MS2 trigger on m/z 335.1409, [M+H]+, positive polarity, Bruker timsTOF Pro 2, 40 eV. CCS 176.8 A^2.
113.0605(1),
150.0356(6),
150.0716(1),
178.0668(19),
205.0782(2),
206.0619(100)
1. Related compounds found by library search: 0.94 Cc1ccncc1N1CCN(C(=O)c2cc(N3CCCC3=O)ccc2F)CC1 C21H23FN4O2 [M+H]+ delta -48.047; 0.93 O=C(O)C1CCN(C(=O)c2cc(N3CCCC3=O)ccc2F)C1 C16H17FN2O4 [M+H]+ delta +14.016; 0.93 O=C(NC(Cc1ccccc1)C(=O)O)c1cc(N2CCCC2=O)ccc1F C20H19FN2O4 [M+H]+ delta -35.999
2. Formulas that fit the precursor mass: C17H19FN2O4 (+2.2 ppm), C14H23FN2O4S (-7.9 ppm), C15H18F4N2O2 (+9.5 ppm); 65 CHNOPSFCl formulas within 10 ppm
3. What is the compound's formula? C17H19FN2O4
4. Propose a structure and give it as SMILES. C1CC1C(C)(NC(=O)c1cc(N2CCCC2=O)ccc1F)C(=O)O
5. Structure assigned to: 2-cyclopropyl-2-{[2-fluoro-5-(2-oxopyrrolidin-1-yl)phenyl]formamido}propanoic acid
